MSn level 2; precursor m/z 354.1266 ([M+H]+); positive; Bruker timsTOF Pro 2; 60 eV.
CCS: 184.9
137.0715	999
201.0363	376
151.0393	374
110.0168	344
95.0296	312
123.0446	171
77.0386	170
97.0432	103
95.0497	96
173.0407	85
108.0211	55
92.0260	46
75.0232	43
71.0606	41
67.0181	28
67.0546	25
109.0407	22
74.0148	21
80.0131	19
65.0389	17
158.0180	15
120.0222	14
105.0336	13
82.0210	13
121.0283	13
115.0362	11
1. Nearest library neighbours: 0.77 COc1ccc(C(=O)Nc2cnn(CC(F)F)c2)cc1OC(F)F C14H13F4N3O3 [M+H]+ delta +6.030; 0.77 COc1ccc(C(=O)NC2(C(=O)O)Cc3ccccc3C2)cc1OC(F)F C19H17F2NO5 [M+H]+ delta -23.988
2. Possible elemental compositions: C9H17F2N9O2S (-0.2 ppm), C16H17F2N3O4 (+1.7 ppm), C21H17F2NO2 (-9.7 ppm); 83 CHNOPSFCl formulas within 10 ppm
3. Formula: C16H17F2N3O4
4. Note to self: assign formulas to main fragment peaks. 201.0363 C9H7F2O3+, 151.0393 C8H7O3+, 137.0715 C7H9N2O+, 123.0446 C7H7O2+, 77.0386 C6H5+
5. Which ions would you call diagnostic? 77.0386 = phenyl
6. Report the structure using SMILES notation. COc1ccc(C(=O)NCc2cc3n(n2)CCCO3)cc1OC(F)F
7. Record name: 3-(difluoromethoxy)-4-methoxy-N-({5H,6H,7H-pyrazolo[3,2-b][1,3]oxazin-2-yl}methyl)benzamide
